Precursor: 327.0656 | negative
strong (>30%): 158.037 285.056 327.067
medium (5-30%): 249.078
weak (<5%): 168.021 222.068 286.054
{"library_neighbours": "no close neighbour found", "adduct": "[M-H]-", "neutral_mass": "328.0727", "formula": "C16H13ClN4O2", "smiles": "CC(=O)Nc1ccc(Cl)c(C(=O)Nc2ccc3c[nH]nc3c2)c1", "instrument": "Bruker timsTOF Pro 2", "collision_energy": "20 eV", "ccs": "168.1"}
